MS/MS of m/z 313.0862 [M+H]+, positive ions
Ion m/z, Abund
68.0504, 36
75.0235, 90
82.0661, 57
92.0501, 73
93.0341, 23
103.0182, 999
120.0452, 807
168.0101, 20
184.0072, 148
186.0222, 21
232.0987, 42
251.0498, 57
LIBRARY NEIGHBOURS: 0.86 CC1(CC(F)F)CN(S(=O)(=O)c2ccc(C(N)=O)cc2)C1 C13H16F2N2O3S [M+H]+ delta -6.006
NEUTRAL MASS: 312.0780
FORMULA: C13H16N2O5S
GROUPS: carboxylic acid; amide; sulfonamide; benzene ring; pyrrolidine
SMILES: NC(=O)c1ccc(S(=O)(=O)N2CCC(CC(=O)O)C2)cc1
INSTRUMENT: Bruker timsTOF Pro 2
COLLISION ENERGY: 40 eV
CCS: 168.0
